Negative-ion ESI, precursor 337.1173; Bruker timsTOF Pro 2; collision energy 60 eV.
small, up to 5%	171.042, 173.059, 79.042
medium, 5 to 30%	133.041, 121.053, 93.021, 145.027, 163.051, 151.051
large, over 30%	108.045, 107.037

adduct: [M-H]-
formula: C17H17F3N2O2
smiles: c1cc(C(C)CNC(=O)c2c[nH]c(C)cc2=O)cc(C(F)(F)F)c1
